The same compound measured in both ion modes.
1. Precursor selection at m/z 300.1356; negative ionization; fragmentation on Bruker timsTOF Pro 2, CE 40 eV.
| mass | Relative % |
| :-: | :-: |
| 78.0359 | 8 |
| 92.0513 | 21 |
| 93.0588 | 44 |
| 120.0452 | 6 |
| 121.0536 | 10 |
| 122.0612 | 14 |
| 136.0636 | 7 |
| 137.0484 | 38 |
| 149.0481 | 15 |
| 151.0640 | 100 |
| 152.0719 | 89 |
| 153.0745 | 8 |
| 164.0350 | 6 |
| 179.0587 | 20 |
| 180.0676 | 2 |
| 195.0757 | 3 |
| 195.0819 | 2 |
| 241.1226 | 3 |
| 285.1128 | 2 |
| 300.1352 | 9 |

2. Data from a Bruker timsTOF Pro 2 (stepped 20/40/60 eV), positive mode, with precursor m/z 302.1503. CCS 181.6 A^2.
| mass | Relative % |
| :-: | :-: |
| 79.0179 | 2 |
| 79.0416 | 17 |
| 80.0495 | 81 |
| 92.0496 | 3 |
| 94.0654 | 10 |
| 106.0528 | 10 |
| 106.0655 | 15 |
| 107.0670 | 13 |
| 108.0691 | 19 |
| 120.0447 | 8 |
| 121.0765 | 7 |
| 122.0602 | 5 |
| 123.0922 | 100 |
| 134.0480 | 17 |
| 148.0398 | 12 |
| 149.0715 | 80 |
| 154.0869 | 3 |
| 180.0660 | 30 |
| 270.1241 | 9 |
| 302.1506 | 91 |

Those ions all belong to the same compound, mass 301.1429 from 300.1356 as [M-H]-; 301.1430 from 302.1503 as [M+H]+.
Identify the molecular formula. C16H19N3O3
Main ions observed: from the [M-H]- precursor, 152.0719 C8H10NO2-, 151.0640 C8H9NO2-, 137.0484 C7H7NO2-, 93.0588 C6H7N-, 92.0513 C6H6N-
Structure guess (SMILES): COC(=O)c1c(C)[nH]c(C(=O)NC(C)c2ccncc2)c1C
Name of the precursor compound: methyl 2,4-dimethyl-5-{[1-(pyridin-4-yl)ethyl]carbamoyl}-1H-pyrrole-3-carboxylate
